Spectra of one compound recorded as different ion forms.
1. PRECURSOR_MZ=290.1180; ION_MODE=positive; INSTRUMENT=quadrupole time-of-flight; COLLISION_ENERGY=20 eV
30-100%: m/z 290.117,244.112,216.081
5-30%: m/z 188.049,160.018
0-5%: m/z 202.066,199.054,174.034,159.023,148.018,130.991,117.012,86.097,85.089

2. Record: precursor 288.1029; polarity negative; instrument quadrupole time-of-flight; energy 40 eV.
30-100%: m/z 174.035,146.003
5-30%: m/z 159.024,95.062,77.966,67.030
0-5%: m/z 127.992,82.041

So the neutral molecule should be 289.1107 from 290.1180 as [M+H]+, 289.1102 from 288.1029 as [M-H]-.
FORMULA: C11H19N3O4S
FRAGMENTS: from the [M-H]- precursor, 174.035 C5H8N3O2S-, 146.003 C3H4N3O2S-, 95.062 C5H7N2-, 77.966 NO2S-, 67.030 C3H3N2-
SMILES: CCn1nccc1S(=O)(=O)NC(CC(C)C)C(=O)O
